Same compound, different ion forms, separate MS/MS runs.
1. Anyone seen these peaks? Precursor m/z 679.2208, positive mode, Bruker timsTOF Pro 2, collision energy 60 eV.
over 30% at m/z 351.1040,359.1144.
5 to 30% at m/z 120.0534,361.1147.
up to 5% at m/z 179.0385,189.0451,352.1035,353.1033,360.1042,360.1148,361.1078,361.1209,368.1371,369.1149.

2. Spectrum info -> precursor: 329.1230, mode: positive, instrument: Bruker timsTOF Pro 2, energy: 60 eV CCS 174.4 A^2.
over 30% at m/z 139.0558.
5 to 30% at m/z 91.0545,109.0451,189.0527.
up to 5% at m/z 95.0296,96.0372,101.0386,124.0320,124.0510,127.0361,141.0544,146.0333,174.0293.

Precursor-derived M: 328.1158 from 679.2208 as [2M+Na]+, 328.1157 from 329.1230 as [M+H]+.
{"formula": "C14H15F3N4O2", "fragments": "from the [M+H]+ precursor, 189.0527 C9H8F3O+, 91.0545 C7H7+", "smiles": "COc1ccc(C(NC(=O)Nc2ccn(C)n2)C(F)(F)F)cc1"}
